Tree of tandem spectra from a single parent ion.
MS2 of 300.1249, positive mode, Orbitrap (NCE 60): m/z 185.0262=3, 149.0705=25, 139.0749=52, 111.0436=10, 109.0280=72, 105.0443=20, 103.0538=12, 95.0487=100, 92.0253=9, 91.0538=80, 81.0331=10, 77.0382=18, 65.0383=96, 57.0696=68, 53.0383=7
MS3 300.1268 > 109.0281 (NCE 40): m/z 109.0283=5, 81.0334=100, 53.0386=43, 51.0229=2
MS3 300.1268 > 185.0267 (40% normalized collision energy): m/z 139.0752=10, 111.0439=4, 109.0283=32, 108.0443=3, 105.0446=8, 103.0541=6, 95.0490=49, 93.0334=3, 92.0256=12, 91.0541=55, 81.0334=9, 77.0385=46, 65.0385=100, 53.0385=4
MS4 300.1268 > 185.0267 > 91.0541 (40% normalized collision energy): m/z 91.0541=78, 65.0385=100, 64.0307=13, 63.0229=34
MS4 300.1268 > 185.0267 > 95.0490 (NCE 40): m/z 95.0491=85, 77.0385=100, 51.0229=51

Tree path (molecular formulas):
C14H22NO4S+ -(C6H13NO)-> C8H9O3S+ -(CH2O3S)-> C7H7+
C14H22NO4S+ -(C6H13NO)-> C8H9O3S+ -(C2H2O2S)-> C6H7O+
What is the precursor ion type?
[M+H]+
Molecular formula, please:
C14H21NO4S
Resolved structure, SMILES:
CCOc1ccc(S(=O)(=O)NC(=O)CC(C)(C)C)cc1
